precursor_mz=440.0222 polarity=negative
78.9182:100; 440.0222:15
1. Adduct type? [M-H]-
2. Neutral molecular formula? C18H15BrF3N3O2
3. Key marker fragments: 78.9182 = bromide
4. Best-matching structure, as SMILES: O=C(Cc1ccccc1Br)N1CCN(c2ccnc(C(F)(F)F)c2)C(=O)C1
5. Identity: 4-[2-(2-Bromophenyl)acetyl]-1-[2-(trifluoromethyl)pyridin-4-yl]piperazin-2-one
6. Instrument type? Orbitrap ID-X
7. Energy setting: NCE 20
